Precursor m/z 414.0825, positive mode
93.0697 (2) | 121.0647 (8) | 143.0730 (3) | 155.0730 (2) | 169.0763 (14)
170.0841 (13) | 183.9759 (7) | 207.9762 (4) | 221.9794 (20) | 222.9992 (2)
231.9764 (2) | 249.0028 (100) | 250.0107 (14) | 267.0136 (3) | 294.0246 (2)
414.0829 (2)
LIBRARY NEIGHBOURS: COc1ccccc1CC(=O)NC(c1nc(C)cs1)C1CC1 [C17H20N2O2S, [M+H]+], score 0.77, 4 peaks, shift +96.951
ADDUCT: [M+H]+
FORMULA: C20H20BrN3O2
FRAGMENTS: 250.0107 C11H11BrN2+, 249.0028 C11H10BrN2+, 221.9794 C9H7BrN2+, 207.9762 C9H7BrN+, 183.9759 C7H7BrN+, 170.0841 C11H10N2+, 169.0763 C11H9N2+, 121.0647 C8H9O+
SMILES: c12ccc(Br)cc1CN1C(=N2)CCC1C(=O)NCCc1ccc(O)cc1
NAME: (Rac)-NMDAR antagonist 1
INSTRUMENT: Orbitrap ID-X
COLLISION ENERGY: 60% (normalized)
